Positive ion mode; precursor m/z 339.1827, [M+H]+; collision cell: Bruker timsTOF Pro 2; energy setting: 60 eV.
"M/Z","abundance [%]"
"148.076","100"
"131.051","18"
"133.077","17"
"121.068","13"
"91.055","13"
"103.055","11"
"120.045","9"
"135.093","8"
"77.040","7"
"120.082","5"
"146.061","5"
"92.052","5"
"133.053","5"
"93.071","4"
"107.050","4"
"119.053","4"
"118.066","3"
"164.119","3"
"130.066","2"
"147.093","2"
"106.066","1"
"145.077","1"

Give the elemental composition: C19H22N4O2. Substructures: amide, secondary amine, benzene ring, pyridine. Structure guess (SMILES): CN1CCN(C(=O)C2NCCOc3ccccc32)Cc2cccnc21.
